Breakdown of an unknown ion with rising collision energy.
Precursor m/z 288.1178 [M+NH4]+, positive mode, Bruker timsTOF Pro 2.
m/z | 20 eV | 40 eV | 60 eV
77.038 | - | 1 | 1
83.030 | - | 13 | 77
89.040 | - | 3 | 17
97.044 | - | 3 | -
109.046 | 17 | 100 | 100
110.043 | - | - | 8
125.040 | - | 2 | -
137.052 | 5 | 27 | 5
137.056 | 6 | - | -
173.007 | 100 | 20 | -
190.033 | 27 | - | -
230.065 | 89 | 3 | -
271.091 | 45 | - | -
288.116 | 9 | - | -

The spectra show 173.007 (C7H6FO2S+) as the strongest signal at low energy, with 109.046 (C7H6F+) taking its place at high energy.
Formula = C12H15FN2O2S
Smiles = CCC(CC#N)NS(=O)(=O)c1c(C)cccc1F
